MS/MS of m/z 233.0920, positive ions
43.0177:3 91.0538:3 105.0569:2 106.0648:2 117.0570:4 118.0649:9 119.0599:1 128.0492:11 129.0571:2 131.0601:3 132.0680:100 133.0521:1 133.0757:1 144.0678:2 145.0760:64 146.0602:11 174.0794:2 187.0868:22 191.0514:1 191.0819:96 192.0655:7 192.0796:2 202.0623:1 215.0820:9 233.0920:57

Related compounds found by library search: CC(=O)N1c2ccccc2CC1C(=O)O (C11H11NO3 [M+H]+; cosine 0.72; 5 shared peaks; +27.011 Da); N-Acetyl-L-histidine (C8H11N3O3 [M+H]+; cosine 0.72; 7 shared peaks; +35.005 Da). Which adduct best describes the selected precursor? [M+H]+. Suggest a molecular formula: C12H12N2O3. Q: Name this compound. 2-(4-acetamido-1H-indol-1-yl)acetic acid. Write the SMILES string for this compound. CC(=O)Nc1cccc2c1ccn2CC(=O)O. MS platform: Orbitrap ID-X. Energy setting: merged NCE 20/30/60.
